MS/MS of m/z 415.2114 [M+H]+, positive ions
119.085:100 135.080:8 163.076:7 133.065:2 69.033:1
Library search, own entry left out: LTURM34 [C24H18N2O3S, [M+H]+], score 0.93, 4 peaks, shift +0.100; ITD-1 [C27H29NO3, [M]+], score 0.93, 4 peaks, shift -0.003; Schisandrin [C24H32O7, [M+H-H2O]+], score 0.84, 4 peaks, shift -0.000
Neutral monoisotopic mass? 414.2042
Empirical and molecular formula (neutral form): C24H30O6
Major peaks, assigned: 163.076 C10H11O2+, 135.080 C9H11O+, 119.085 C9H11+
What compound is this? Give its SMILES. O1C2CC3(C)C(CCC34CCC(=O)O4)C3C(C(=O)OC)CC4=CC(=O)CCC4(C)C123
State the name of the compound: Eplerenone
Which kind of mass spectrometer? Orbitrap ID-X
CE: NCE 20
